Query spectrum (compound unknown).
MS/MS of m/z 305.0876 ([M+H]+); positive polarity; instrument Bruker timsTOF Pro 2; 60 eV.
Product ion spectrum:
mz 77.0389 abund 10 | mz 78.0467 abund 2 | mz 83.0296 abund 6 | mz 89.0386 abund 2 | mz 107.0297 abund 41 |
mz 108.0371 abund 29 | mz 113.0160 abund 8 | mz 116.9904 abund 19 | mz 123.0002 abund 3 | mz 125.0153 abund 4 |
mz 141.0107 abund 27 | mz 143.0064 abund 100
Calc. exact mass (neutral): 304.0790
m/z 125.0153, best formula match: C7H6Cl+
Formula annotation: C13H15ClF2N2O2
double_bond_equivalents: 6
Title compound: 5-({[5-chloro-2-(difluoromethoxy)phenyl]methyl}amino)piperidin-2-one
Can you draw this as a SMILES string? O=C1CCC(NCc2cc(Cl)ccc2OC(F)F)CN1
